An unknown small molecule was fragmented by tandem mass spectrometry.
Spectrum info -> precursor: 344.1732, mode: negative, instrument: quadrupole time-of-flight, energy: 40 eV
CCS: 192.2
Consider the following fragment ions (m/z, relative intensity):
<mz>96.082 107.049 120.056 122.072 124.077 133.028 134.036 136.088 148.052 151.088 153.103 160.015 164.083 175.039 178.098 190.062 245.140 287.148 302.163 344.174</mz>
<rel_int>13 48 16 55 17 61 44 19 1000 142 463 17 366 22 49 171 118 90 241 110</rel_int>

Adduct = [M-H]-
Formula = C17H23N5O3
Smiles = C1(=O)C2CCCN(C(=O)Nc3ccc(N(C)C(C)=O)nc3)C2CN1C
